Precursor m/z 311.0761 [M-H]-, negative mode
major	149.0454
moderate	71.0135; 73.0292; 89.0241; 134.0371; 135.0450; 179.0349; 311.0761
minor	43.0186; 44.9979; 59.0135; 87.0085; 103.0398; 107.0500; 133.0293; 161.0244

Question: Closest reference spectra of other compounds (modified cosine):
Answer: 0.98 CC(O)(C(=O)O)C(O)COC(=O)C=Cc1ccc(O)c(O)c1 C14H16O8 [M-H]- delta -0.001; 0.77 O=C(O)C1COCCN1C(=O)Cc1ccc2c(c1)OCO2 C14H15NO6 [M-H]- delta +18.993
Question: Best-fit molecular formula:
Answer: C14H16O8
Question: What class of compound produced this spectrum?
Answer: Hydroxycinnamic acids and derivatives
Question: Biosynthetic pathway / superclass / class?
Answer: Shikimates and Phenylpropanoids > Phenylpropanoids (C6-C3) > Cinnamic acids and derivatives
Question: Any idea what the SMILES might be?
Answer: O=C(O)C(C)(OC(=O)C=Cc1ccc(O)c(O)c1)C(O)CO
Question: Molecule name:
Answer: (2S,3S)-2-[(E)-3-(3,4-dihydroxyphenyl)prop-2-enoyl]oxy-3,4-dihydroxy-2-methylbutanoic acid
Question: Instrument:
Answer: Orbitrap ID-X
Question: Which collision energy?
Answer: NCE 15/20/60 merged
